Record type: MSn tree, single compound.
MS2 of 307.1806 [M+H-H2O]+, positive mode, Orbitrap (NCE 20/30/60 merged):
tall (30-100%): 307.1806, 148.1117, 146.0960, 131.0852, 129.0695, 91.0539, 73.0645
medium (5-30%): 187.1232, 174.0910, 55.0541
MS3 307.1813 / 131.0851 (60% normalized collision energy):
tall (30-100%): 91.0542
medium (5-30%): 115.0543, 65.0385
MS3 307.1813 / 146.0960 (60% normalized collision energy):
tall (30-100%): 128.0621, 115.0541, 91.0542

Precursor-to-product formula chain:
C20H23N2O+, minus C10H12N2O gives C10H11+
C20H23N2O+, minus C10H11NO gives C10H12N+
1. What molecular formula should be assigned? C20H24N2O2
2. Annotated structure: CC(O)c1ccc(CNC(=O)N2CCC(c3ccccc3)C2)cc1
